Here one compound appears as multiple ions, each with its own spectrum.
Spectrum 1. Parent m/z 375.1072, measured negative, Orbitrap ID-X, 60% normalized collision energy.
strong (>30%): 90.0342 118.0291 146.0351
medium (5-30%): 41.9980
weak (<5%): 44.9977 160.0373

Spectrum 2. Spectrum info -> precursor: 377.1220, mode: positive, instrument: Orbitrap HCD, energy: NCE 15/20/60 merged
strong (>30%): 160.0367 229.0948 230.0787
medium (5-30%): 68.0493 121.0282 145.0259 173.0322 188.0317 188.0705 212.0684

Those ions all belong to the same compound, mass 376.1145 from 375.1072 as [M-H]-, 376.1147 from 377.1220 as [M+H]+.
1. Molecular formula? C18H15F3N4O2
2. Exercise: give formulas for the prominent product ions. from the [M-H]- precursor, 160.0373 C7H5F3N-, 90.0342 C6H4N-, 41.9980 CNO-
3. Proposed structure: O=C(CCCn1nnc2ccccc2c1=O)Nc1ccc(C(F)(F)F)cc1
